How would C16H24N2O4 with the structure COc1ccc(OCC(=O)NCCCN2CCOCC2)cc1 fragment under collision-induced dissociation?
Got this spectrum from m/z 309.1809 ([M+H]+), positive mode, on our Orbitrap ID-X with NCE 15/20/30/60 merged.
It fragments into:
peakList = [
    (43.041,33,"C2H5N+"),
    (58.065,20,"C3H8N+"),
    (71.036,21,"C3H5NO+"),
    (99.067,456,"C5H9NO+"),
    (100.075,85,"C5H10NO+"),
    (109.064,21,"C7H9O+"),
    (137.059,312,"C8H9O2+"),
    (222.112,498,"C12H16NO3+"),
    (309.181,999,"C16H25N2O4+")
]
